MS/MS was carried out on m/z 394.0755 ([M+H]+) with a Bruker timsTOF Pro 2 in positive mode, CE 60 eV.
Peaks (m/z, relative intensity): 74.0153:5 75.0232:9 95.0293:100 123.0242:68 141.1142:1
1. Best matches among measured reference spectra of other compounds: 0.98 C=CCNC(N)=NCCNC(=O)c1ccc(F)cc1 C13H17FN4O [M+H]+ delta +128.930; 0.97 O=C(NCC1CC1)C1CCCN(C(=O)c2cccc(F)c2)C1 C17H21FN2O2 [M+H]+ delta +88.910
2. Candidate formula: C21H13ClFN3O2
3. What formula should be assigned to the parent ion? C21H14ClFN3O2+
4. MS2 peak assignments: 123.0242 C7H4FO+, 95.0293 C6H4F+, 75.0232 C6H3+
5. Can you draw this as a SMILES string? n1c(-c2cc(Cl)ccc2NC(=O)c2ccccc2F)c(O)nc2ccccc12
